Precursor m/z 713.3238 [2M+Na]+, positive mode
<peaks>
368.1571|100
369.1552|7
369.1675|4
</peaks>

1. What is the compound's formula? C18H23N3O4
2. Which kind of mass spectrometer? Bruker timsTOF Pro 2
3. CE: 20 eV
4. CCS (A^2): 244.9
